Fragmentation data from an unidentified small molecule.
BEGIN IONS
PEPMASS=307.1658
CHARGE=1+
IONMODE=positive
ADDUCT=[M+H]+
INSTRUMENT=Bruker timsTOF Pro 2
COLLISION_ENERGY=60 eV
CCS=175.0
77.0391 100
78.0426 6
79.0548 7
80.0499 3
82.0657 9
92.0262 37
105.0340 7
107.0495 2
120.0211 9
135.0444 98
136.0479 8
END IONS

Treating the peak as [M+H]+ leaves a neutral of 307.1658 - 1.0073 = 306.1585 Da.
A 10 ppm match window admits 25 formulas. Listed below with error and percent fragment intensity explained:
C16H22N2O4 +1.8 ppm, 100%
C10H23N6O3P +5.2 ppm, 63%
C16H23ClN4 -8.5 ppm, 92%
With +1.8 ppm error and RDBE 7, C16H22N2O4 fits the fragments better than the alternatives.
Consistent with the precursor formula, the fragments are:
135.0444 C8H7O2+, loss of C8H16N2O2; methylenedioxybenzyl or methoxybenzoyl
120.0211 C7H4O2+, loss of C9H19N2O2
105.0340 C7H5O+, loss of C9H18N2O3; benzoyl
92.0262 C6H4O+, loss of C10H19N2O3
82.0657 C5H8N+, loss of C11H15NO4
79.0548 C6H7+, loss of C10H16N2O4
77.0391 C6H5+, loss of C10H18N2O4; phenyl
Fragment-to-structure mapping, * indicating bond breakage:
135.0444 *C(=O)c1ccccc1OC
120.0211 *Oc1ccccc1C(*)=O
105.0340 *c1ccccc1OC
92.0262 *Oc1ccccc1*
Identified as c1(OC)ccccc1C(=O)NC1CC(N(CC)CC(=O)O)C1 (molecular formula C16H22N2O4).
